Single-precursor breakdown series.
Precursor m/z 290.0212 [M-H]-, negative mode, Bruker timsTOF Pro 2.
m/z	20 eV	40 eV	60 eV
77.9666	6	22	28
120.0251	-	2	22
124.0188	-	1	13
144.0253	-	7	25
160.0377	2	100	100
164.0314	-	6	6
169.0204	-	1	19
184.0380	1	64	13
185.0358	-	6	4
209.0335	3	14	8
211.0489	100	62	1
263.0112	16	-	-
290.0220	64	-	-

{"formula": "C10H8F3N3O2S", "smiles": "FC(F)(F)c1cccc(-n2cc(S(N)(=O)=O)cn2)c1"}
